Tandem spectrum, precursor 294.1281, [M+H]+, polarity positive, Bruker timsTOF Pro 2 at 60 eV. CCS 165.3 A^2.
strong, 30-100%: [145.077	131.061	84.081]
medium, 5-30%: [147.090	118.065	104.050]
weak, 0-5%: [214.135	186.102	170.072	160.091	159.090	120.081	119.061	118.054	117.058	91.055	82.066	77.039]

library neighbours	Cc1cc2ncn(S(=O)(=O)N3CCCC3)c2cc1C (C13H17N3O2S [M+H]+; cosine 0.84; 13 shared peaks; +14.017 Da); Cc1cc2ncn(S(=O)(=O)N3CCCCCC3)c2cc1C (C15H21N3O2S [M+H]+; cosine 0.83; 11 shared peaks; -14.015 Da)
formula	C14H19N3O2S
fragments	147.090 C9H11N2+; 145.077 C9H9N2+; 131.061 C8H7N2+; 84.081 C5H10N+; 82.066 C5H8N+
smiles	C1CCN(S(=O)(=O)n2cnc3cc(C)c(C)cc32)CC1
name	5,6-dimethyl-1-(piperidine-1-sulfonyl)-1H-1,3-benzodiazole
